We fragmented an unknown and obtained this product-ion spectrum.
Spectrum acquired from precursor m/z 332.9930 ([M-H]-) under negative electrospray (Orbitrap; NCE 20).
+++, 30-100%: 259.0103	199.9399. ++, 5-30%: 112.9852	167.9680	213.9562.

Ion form [M-H]-; neutral M computed as 332.9930 + 1.0073 = 334.0003.
Of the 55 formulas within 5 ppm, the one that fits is C15H11ClN2OS2 (+0.4 ppm, RDBE 11).
Fragment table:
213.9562 C8H5ClNS2-, loss of C7H5NO
199.9399 C7H3ClNS2-, loss of C8H7NO
167.9680 C7H3ClNS-, loss of C8H7NOS
The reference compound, O=C(CSc1nc2cc(Cl)ccc2s1)Nc1ccccc1, has the formula C15H11ClN2OS2.
